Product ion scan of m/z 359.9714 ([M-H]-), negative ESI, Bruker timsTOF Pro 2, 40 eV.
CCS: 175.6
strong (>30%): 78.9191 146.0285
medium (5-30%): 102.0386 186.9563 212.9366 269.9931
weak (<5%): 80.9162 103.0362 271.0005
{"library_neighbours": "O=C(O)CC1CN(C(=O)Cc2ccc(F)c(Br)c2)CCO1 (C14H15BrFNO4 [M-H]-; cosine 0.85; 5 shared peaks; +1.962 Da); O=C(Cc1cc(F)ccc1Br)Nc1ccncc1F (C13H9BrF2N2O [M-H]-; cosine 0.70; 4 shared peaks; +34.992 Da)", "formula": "C13H13BrFNO3S", "precursor_ion": "C13H12BrFNO3S-", "fragments": "212.9366 C8H3BrFO-, 186.9563 C7H5BrF-, 146.0285 C5H8NO2S-, 102.0386 C4H8NS-, 78.9191 Br-", "diagnostic_ions": "78.9191 = bromide", "smiles": "C1CSCC1(NC(=O)Cc1ccc(F)c(Br)c1)C(=O)O"}
